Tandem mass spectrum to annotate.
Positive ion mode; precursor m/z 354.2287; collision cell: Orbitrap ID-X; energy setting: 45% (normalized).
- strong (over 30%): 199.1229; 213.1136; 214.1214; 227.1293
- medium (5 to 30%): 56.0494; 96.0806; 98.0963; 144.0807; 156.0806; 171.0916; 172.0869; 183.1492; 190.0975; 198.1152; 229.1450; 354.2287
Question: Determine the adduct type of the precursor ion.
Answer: [M+H]+
Question: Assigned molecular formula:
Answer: C20H27N5O
Question: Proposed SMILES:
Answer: C(C(=O)N1CCCCC1C)N1CCn2c(Cc3ccccc3)nnc2C1
